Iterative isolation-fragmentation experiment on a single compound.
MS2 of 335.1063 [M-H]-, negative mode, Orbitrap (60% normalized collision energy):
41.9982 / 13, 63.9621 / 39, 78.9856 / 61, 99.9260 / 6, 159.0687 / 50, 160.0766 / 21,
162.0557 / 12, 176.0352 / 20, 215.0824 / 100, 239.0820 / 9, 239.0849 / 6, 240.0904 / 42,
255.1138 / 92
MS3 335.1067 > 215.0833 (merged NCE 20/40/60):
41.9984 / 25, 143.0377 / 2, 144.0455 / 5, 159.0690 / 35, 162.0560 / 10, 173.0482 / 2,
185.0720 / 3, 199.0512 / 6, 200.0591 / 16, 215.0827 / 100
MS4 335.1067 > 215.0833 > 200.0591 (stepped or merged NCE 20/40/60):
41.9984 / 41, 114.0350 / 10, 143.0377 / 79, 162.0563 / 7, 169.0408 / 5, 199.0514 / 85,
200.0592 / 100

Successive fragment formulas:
C16H19N2O4S- -(C4H8O2S)-> C12H11N2O2- -(CH3)-> C11H8N2O2-
- Formula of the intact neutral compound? C16H20N2O4S
- What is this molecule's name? 5-(3-methanesulfonylpyrrolidine-1-carbonyl)-3,3-dimethyl-2,3-dihydro-1H-indol-2-one
- Propose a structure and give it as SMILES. CC1(C)C(=O)Nc2ccc(C(=O)N3CCC(S(C)(=O)=O)C3)cc21
